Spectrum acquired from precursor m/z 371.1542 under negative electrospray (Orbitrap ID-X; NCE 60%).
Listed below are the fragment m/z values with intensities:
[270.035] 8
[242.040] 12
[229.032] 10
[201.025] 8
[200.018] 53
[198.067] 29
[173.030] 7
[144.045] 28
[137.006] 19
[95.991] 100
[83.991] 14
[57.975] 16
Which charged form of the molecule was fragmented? [M-H]-. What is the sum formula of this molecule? C19H24N4O2S. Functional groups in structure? amide; thioether; benzene ring. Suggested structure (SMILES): CC(C)N(C(=O)CSc1ccc(NC(=O)c2ccccc2)nn1)C(C)C.
